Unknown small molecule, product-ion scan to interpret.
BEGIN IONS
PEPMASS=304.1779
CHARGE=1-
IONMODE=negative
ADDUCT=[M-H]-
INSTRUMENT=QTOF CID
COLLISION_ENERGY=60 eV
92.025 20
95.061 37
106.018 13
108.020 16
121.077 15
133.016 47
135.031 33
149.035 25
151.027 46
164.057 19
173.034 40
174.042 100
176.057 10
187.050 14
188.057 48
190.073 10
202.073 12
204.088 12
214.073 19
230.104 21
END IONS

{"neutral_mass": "305.1852", "precursor_ion": "C15H22N5O2-", "fragments": "230.104 C11H12N5O-; 188.057 C8H6N5O-; 174.042 C7H4N5O-; 135.031 C5H3N4O-; 133.016 C5HN4O-", "formula": "C15H23N5O2", "rdbe": "7", "groups": "aniline nitrogen; morpholine; pyrazole; pyrimidine", "smiles": "CC1(C)CN(c2nc3c(cnn3C(C)(C)C)c(=O)[nH]2)CCO1"}
